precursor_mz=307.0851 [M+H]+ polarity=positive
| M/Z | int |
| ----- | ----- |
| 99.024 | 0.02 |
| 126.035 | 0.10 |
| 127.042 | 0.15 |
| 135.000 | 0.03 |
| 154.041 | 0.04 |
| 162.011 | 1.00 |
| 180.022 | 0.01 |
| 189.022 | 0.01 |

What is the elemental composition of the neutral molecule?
C15H15ClN2O3
Fragment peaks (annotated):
162.011 C9H5ClN+; 127.042 C9H5N+; 126.035 C9H4N+
What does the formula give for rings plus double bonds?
9
What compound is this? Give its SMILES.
COC(=O)CC(C)NC(=O)c1ccc2ccc(Cl)cc2n1
Which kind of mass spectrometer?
Bruker timsTOF Pro 2
Which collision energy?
60 eV
CCS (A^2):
171.9
